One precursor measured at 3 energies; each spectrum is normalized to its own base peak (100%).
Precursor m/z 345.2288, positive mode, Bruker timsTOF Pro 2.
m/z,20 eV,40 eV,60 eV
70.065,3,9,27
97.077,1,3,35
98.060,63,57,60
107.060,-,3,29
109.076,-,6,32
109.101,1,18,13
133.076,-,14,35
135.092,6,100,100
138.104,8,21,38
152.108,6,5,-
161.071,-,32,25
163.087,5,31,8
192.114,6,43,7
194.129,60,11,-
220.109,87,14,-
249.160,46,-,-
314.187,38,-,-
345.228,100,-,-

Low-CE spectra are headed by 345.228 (C19H29N4O2+); high-CE spectra are headed by 135.092 (C8H11N2+).
Fragmented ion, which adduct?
[M+H]+
Assigned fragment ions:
314.187 C18H24N3O2+, 249.160 C14H21N2O2+, 220.109 C11H14N3O2+, 194.129 C10H16N3O+, 192.114 C10H14N3O+, 163.087 C9H11N2O+, 161.071 C9H9N2O+, 138.104 C7H12N3+
Chemical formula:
C19H28N4O2
Structure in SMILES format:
Cc1c(C2C(C(=O)NCCC3=CCCCC3)CC(=O)N2C)cnn1C
